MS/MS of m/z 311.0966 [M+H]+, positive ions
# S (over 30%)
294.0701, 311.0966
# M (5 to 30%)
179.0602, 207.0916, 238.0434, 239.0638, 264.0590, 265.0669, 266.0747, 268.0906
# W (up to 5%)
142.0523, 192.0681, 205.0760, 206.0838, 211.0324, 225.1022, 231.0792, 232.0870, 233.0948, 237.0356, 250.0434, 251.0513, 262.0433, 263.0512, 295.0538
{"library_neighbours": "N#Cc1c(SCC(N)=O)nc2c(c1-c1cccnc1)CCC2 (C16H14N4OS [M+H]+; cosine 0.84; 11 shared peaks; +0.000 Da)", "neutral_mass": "310.0888", "formula": "C16H14N4OS", "groups": "amide; pyridine; thiophene", "smiles": "NC(=O)c1sc2nc3c(c(-c4cccnc4)c2c1N)CCC3", "instrument": "Orbitrap ID-X, MSn scans merged into one pseudo-MS2", "collision_energy": "NCE 20/30/40/60 merged"}
